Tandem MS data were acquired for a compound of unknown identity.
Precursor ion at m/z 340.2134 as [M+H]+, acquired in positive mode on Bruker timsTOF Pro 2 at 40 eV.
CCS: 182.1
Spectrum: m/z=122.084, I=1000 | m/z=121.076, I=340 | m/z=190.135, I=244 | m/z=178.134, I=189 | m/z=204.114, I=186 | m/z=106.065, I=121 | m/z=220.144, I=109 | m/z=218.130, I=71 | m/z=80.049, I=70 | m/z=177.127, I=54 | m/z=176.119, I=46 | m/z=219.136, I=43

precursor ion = C19H26N5O+
formula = C19H25N5O
rdbe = 10
groups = amide, secondary amine, pyridine, piperidine
smiles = CC(NCC(=O)Nc1ccc(N2CCCCC2)nc1)c1ccncc1
name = N-[6-(piperidin-1-yl)pyridin-3-yl]-2-{[1-(pyridin-4-yl)ethyl]amino}acetamide
